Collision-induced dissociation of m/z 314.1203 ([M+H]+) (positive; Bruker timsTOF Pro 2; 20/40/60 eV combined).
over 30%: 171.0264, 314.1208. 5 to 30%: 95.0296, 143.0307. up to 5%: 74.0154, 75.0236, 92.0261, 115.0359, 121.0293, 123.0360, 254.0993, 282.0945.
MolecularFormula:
C15H17F2NO4
Structure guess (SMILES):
O=C(c1cccc(OC(F)F)c1)N1CCC(C(=O)OC)CC1
